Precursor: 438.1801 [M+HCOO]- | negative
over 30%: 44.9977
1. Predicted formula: C20H28ClN3O3
2. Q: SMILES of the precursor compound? CC(=O)N1CCC(CNC(=O)N2CCC(O)(Cc3cccc(Cl)c3)C2)CC1
3. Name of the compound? N-[(1-acetylpiperidin-4-yl)methyl]-3-[(3-chlorophenyl)methyl]-3-hydroxypyrrolidine-1-carboxamide
4. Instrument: Orbitrap ID-X
5. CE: NCE 60%
